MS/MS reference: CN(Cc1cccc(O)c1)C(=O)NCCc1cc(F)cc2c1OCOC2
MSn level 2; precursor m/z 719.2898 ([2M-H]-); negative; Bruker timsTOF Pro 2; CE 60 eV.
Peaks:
{"peaks": [[136.079,100.0],[179.082,98.0],[359.142,77.9],[191.083,45.0],[148.079,31.2],[286.125,23.9],[137.039,18.4],[93.035,7.3],[167.049,7.2]]}
Ion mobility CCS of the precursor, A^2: 253.8
